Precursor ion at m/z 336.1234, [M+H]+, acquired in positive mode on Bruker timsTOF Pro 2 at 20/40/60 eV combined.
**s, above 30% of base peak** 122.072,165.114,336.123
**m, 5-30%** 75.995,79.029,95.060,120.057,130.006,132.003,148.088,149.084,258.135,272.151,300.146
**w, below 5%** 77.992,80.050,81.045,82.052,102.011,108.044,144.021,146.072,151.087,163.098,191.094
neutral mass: 335.1149
precursor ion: C15H19ClN5O2+
fragments: 300.146 C15H18N5O2+; 272.151 C14H18N5O+; 148.088 C8H10N3+; 130.006 C5H5ClNO+; 122.072 C6H8N3+
neutral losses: ClH (hydrogen chloride) to 300.146
formula: C15H18ClN5O2
rdbe: 9
groups: amide, aniline nitrogen, piperazine, aryl chloride
name: 3-(5-chloro-3-methyl-1,2-oxazol-4-yl)-1-[4-(pyrazin-2-yl)piperazin-1-yl]propan-1-one
smiles: Cc1noc(Cl)c1CCC(=O)N1CCN(c2cnccn2)CC1
